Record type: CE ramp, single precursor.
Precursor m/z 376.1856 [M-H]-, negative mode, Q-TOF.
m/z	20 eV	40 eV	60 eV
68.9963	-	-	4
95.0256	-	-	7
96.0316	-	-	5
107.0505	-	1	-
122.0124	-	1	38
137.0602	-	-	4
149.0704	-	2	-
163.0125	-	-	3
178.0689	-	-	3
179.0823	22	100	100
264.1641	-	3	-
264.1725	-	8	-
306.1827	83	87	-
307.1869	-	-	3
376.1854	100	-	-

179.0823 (C9H11N2O2-) becomes the base peak at high energy, while 376.1854 (C17H25F3N3O3-) holds that role at low energy.
Question: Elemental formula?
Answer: C17H26F3N3O3
Question: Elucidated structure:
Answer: O=C(Cc1cc(=O)n(CC(C)C)[nH]1)N1CCC(C(C)(O)C(F)(F)F)CC1
